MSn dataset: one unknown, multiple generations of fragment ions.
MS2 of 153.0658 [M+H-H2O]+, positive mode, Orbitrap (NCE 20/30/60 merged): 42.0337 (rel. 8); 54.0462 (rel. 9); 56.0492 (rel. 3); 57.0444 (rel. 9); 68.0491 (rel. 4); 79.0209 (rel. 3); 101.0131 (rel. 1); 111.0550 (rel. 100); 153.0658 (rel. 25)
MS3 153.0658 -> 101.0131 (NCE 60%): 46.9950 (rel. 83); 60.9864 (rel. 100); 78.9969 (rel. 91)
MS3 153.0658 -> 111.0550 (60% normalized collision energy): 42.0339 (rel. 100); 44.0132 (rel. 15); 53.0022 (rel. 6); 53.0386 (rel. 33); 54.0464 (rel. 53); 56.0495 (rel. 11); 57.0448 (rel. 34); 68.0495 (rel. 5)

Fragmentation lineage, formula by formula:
C7H9N2O2+ -(CH8O2)-> C6HN2+
C7H9N2O2+ -(C2H2O)-> C5H7N2O+
- From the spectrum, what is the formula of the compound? C7H10N2O3
- 2D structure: CC1=NNC(=O)C1CCC(=O)O
